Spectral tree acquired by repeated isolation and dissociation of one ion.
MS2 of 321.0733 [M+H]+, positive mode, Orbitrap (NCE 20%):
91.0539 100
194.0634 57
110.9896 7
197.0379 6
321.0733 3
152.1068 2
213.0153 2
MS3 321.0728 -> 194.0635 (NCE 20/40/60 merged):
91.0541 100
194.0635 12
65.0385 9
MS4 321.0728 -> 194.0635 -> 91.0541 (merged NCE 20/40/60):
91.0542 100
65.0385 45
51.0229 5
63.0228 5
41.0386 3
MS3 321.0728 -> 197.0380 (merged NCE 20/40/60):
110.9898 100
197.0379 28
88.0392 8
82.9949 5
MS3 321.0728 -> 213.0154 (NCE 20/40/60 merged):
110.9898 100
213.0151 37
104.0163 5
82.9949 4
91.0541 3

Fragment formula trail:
C15H17N2O2S2+ -(C5H5NOS)-> C10H12NOS+ -(C3H5NOS)-> C7H7+
C15H17N2O2S2+ -(C7H8O)-> C8H9N2OS2+
1. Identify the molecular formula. C15H16N2O2S2
2. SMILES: O=C(NC(=S)N(CCO)Cc1ccccc1)c1cccs1
